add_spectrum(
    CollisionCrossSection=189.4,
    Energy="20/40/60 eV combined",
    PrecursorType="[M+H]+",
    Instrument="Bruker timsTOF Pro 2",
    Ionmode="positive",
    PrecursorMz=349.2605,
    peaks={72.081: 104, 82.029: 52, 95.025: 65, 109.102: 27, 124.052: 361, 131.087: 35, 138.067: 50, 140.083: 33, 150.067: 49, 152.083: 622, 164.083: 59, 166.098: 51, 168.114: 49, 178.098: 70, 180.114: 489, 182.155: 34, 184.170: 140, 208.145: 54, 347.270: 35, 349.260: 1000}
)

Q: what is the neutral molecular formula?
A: C19H32N4O2
Q: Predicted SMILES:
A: CCOc1ccnc(N2CCCN(CC(O)C3CCCCC3)CC2)n1
